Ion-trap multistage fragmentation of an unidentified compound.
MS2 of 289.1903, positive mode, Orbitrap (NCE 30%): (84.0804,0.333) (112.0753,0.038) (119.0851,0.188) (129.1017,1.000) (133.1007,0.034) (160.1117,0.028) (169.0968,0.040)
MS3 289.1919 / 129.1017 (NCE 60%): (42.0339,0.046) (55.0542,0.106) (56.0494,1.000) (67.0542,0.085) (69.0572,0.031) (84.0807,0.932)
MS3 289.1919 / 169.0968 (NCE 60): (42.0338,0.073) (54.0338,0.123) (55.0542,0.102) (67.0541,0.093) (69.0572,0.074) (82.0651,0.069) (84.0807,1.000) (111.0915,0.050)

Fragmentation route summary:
C17H25N2O2+, minus C11H12O gives C6H13N2O+
C17H25N2O2+, minus C9H12 gives C8H13N2O2+
Note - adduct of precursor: [M+H]+. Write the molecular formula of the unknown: C17H24N2O2. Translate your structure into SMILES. Cc1ccc(CCC(=O)NC2CCCCNC2=O)c(C)c1. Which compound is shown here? 3-(2,4-dimethylphenyl)-N-(2-oxoazepan-3-yl)propanamide.
